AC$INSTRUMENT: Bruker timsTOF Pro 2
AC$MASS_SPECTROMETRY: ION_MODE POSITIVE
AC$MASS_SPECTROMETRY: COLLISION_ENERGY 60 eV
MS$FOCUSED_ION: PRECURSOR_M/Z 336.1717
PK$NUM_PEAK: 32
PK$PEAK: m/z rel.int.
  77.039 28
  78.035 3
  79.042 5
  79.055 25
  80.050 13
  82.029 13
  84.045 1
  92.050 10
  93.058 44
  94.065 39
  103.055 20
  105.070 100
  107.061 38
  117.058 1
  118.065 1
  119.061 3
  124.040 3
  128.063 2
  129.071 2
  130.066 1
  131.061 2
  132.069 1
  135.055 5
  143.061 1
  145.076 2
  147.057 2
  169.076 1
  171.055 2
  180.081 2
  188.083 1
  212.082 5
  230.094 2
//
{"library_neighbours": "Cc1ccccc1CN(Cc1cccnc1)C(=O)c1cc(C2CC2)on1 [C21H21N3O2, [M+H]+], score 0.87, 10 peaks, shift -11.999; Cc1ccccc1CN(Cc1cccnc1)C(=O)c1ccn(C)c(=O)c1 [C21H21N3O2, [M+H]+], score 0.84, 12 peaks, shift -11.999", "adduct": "[M+H]+", "candidate_formulas": "C8H24F2N7O3P (-0.6 ppm), C20H21N3O2 (+3.1 ppm), C10H19F2N9O2 (+4.3 ppm), C17H25ClF3N (+5.0 ppm); 35 CHNOPSFCl formulas within 10 ppm", "formula": "C20H21N3O2", "diagnostic_ions": "77.039 = phenyl", "smiles": "O=C(c1c(C)noc1C)N(Cc1cccnc1)Cc1ccccc1C"}
